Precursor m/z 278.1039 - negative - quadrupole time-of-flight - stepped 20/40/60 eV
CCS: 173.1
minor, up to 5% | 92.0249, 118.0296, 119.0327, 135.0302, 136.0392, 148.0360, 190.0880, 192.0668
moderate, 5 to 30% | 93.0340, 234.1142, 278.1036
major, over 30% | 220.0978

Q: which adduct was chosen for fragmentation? [M-H]-. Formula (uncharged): C14H17NO5. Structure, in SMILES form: CC1(NC(=O)c2cccc(OCC(=O)O)c2)CCOC1.
